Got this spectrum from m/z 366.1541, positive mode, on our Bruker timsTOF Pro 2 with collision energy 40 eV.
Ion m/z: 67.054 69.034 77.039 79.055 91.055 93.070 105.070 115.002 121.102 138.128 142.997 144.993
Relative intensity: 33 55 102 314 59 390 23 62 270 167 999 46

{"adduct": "[M+H]+", "neutral_mass": "365.1461", "candidate_formulas": "C19H24FNO3S (+2.0 ppm), C11H23N7O5S (-3.6 ppm), C10H24FN3O10 (+6.2 ppm), C14H22F3N5OS (-7.9 ppm); 71 CHNOPSFCl formulas within 10 ppm", "formula": "C19H24FNO3S", "fragments": "142.997 C6H4FOS+; 138.128 C9H16N+; 93.070 C7H9+; 79.055 C6H7+; 77.039 C6H5+", "diagnostic_ions": "77.039 = phenyl", "rdbe": "8", "groups": "amide; sulfone; benzene ring; aryl fluoride", "smiles": "CC(CC(=O)N1CC2(CCC2)C1C1CC1)S(=O)(=O)c1ccc(F)cc1"}
